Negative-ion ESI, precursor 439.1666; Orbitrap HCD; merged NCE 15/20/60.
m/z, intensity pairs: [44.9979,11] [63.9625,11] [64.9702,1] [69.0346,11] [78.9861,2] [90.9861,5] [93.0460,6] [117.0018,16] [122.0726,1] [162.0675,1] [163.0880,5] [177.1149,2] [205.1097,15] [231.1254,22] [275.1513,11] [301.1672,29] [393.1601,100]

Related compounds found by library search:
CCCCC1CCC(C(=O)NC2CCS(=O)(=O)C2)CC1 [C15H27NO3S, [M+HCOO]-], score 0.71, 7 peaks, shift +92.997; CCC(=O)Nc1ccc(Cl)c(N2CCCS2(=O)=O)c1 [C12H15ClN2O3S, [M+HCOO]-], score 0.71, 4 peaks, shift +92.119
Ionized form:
[M+HCOO]-
What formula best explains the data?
C18H26N4O4S
Write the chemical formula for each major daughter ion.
393.1601 C18H25N4O4S-, 301.1672 C16H21N4O2-, 275.1513 C14H19N4O2-, 231.1254 C12H15N4O-, 205.1097 C10H13N4O-, 117.0018 C4H5O2S-, 69.0346 C4H5O-, 63.9625 O2S-
Structural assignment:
C(=O)(Nc1cc(C(=O)N2CCN(C3CCS(=O)(=O)C3)CC2)ccn1)C(C)C
